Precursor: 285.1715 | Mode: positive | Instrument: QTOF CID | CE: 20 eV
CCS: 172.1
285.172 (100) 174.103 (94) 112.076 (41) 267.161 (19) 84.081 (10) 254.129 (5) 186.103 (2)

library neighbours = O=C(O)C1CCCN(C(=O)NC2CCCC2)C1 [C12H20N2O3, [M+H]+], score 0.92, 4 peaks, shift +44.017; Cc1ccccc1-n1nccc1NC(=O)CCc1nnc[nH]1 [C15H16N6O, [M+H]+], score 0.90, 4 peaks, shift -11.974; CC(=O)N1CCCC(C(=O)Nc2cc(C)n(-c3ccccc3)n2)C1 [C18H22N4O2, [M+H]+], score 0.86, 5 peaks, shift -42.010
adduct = [M+H]+
formula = C16H20N4O
precursor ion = C16H21N4O+
rdbe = 9
smiles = Cc1cc(NC(=O)C2CCN(C)C2)nn1-c1ccccc1
